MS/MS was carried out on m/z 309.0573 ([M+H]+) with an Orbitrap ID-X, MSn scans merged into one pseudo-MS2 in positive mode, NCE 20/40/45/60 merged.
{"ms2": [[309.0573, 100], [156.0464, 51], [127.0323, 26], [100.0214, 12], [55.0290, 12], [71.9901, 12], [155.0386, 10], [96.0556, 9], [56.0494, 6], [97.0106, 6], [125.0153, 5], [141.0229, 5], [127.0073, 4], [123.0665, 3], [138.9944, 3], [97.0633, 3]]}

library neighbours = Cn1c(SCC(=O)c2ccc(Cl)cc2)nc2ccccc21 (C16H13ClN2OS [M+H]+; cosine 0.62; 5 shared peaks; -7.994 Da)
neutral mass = 308.0499
formula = C13H13ClN4OS
diagnostic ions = 125.0153 = chlorobenzyl
rdbe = 9
smiles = c1cc(C(=O)CSC2=NNC3=NCCCN32)ccc1Cl
